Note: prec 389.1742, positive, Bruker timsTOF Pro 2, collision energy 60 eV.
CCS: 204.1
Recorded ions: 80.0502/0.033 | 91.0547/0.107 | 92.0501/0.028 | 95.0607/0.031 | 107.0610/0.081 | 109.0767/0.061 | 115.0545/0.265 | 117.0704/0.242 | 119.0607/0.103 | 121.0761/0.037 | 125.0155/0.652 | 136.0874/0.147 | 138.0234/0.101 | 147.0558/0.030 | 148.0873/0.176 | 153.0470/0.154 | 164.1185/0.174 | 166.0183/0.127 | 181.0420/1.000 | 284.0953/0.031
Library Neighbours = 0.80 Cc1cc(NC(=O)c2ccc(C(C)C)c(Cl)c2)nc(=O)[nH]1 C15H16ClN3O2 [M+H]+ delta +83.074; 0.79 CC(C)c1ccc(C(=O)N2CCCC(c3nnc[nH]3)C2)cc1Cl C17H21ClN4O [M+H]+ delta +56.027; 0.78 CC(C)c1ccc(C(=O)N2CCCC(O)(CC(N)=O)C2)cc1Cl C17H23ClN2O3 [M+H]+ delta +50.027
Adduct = [M+H]+
Neutral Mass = 388.1666
Formula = C20H25ClN4O2
Fragments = 181.0420 C10H10ClO+; 125.0155 C7H6Cl+; 115.0545 C9H7+
Smiles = N1(C(=O)c2ccc(C(C)C)c(Cl)c2)CCc2c(cnn2C)C1C(=O)N(C)C
Name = 5-[3-chloro-4-(propan-2-yl)benzoyl]-N,N,1-trimethyl-1H,4H,5H,6H,7H-pyrazolo[4,3-c]pyridine-4-carboxamide
